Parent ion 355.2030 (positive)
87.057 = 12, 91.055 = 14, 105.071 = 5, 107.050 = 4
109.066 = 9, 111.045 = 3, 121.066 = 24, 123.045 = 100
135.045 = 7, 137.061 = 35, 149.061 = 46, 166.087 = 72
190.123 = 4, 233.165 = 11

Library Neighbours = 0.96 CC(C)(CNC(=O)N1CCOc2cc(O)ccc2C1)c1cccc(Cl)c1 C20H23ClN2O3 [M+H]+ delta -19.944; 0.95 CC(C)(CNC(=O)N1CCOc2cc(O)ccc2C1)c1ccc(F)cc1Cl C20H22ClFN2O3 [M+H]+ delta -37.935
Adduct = [M+H]+
Candidate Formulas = C21H26N2O3 (+3.9 ppm), C17H32ClFO4 (-4.5 ppm), C13H25F3N6O2 (-9.6 ppm); 42 CHNOPSFCl formulas within 10 ppm
Formula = C21H26N2O3
Fragments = 233.165 C14H21N2O+; 166.087 C9H12NO2+; 149.061 C9H9O2+; 137.061 C8H9O2+; 123.045 C7H7O2+; 121.066 C8H9O+; 91.055 C7H7+; 87.057 C3H7N2O+
Diagnostic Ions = 107.050 = hydroxybenzyl, 91.055 = benzyl/tropylium
Smiles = CC(C)(CNC(=O)N1CCOc2cc(O)ccc2C1)Cc1ccccc1
Instrument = Bruker timsTOF Pro 2
Collision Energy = 40 eV
Ccs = 181.5
